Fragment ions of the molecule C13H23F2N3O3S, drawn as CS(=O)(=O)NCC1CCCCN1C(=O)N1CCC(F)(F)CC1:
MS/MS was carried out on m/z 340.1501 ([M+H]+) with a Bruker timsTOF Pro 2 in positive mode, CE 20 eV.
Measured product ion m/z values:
340.1506 350 C13H24F2N3O3S+
219.0803 999 C8H15N2O3S+
148.0573 310 C6H8F2NO+
141.1029 776 C7H13N2O+
122.0781 290 C5H10F2N+
CCS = 169.4
